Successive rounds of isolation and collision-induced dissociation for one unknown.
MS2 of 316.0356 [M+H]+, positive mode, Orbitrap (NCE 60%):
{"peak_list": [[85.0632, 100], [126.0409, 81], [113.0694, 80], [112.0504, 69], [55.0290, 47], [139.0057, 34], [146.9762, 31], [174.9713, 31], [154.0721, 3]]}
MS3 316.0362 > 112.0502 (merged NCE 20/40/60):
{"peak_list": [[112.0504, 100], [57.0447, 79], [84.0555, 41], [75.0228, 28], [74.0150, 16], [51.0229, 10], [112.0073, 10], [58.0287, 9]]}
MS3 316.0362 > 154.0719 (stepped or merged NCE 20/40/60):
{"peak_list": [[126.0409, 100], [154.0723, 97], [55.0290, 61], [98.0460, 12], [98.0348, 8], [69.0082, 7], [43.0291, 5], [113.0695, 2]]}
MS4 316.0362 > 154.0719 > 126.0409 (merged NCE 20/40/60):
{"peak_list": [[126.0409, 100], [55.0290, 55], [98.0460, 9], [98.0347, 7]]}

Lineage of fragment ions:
C11H12Cl2N5O2+ -(C6H4Cl2O)-> C5H8N5O+ -(C2H4)-> C3H4N5O+
Question: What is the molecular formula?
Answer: C11H11Cl2N5O2
Question: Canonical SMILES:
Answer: CCn1nnc(NC(=O)COc2ccc(Cl)cc2Cl)n1
